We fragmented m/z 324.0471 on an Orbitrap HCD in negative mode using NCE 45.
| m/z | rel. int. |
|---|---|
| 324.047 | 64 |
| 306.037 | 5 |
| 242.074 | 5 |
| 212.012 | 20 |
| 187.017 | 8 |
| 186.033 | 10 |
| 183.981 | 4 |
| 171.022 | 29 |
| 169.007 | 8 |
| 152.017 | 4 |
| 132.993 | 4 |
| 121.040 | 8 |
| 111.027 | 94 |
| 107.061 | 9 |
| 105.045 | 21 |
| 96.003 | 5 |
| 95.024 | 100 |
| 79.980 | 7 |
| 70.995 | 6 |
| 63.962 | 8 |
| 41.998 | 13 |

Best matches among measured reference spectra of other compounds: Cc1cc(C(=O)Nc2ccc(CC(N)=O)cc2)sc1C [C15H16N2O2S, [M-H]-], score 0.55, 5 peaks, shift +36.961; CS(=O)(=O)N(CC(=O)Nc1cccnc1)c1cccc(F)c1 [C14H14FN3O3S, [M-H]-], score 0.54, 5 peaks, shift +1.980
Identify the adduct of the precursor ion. [M-H]-
Formula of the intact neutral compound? C13H15N3O3S2
Do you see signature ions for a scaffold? 41.998 = cyanate
Molecular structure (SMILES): Cc1scc(C(=O)NS(=O)(=O)c2cnc3n2CCC3)c1C
